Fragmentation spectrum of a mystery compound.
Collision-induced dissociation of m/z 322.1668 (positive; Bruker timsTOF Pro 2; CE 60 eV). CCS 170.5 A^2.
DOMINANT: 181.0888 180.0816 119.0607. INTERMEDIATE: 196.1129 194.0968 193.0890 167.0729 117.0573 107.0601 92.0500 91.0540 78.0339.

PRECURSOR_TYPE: [M+H]+. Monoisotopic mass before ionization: 321.1590. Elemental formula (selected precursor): C18H20N5O+. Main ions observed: 181.0888 C13H11N+; 180.0816 C13H10N+; 119.0607 C7H7N2+. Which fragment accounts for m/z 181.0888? C13H11N+. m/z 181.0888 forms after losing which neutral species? C5H9N4O. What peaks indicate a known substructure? 91.0540 = benzyl/tropylium. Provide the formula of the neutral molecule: C18H19N5O. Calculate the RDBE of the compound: 12. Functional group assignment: amide, benzene ring, pyridine. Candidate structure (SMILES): Cc1ccc(CC(NC(=O)Cn2cncn2)c2ccccn2)cc1.
